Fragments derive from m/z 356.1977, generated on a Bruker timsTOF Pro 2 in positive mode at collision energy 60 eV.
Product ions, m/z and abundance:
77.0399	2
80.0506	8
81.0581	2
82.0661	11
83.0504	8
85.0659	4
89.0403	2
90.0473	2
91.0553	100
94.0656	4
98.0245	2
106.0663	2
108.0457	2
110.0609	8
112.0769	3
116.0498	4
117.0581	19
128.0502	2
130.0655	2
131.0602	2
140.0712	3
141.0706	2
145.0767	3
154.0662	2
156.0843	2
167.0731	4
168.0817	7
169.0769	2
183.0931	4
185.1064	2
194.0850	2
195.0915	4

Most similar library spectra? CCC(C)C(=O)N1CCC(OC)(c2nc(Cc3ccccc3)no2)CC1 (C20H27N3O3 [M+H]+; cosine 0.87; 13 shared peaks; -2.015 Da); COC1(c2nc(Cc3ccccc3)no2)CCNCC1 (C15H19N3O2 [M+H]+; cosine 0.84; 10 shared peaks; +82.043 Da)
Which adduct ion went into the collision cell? [M+H]+
Formula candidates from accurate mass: C20H25N3O3 (+2.3 ppm), C18H27F2N3S (+3.0 ppm), C15H25F4N3O2 (+6.0 ppm), C17H27ClFN5 (-9.8 ppm); 43 CHNOPSFCl formulas within 10 ppm
Empirical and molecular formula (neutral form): C20H25N3O3
Ion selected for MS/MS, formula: C20H26N3O3+
Assigned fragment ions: 110.0609 C6H8NO+, 91.0553 C7H7+, 83.0504 C5H7O+, 82.0661 C5H8N+, 80.0506 C5H6N+
Q: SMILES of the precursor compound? COC1(c2nc(Cc3ccccc3)no2)CCN(C(=O)CC2CC2)CC1
